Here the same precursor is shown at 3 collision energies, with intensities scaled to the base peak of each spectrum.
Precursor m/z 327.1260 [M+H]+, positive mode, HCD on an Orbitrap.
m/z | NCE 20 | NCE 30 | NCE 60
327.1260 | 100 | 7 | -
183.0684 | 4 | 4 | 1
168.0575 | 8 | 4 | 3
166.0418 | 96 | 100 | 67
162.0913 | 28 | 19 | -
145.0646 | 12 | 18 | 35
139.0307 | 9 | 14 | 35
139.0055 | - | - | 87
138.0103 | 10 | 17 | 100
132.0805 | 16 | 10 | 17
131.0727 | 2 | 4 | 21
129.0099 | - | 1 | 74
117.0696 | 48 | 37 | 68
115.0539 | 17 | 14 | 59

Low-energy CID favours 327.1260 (C19H20ClN2O+), whereas high-energy CID favours 138.0103 (C7H5ClN+).
{"fragments": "166.0418 C9H9ClN+, 162.0913 C10H12NO+, 145.0646 C10H9O+, 138.0103 C7H5ClN+, 132.0805 C9H10N+, 131.0727 C9H9N+, 117.0696 C9H9+, 115.0539 C9H7+", "formula": "C19H19ClN2O", "smiles": "N(N=C(CC)c1cccc(Cl)c1)C(=O)C1CC1c1ccccc1"}
